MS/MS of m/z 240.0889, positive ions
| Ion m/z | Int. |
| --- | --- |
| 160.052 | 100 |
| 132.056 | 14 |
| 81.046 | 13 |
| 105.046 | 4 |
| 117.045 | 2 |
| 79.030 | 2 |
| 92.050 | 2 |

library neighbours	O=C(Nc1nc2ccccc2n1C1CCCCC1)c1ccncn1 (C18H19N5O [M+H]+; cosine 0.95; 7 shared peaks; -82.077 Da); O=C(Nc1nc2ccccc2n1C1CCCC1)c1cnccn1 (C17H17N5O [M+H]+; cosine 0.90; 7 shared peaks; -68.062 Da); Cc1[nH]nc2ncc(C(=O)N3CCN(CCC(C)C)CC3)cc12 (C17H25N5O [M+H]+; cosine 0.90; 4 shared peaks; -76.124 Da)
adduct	[M+H]+
candidate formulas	C9H10FN5O2 (-1.0 ppm), C9H18FNOS2 (+1.0 ppm), C10H14N3O2P (-3.1 ppm), C12H9N5O (+3.8 ppm), C8H17NO5S (-4.7 ppm); 13 CHNOPSFCl formulas within 10 ppm
formula	C12H9N5O
fragments	160.052 C8H6N3O+; 132.056 C7H6N3+; 81.046 C4H5N2+
groups	amide, benzene ring, imidazole, pyrimidine
name	N-(1H-1,3-benzodiazol-2-yl)pyrimidine-4-carboxamide
smiles	O=C(Nc1nc2ccccc2[nH]1)c1ccncn1
instrument	Bruker timsTOF Pro 2
collision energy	40 eV
ccs	151.5
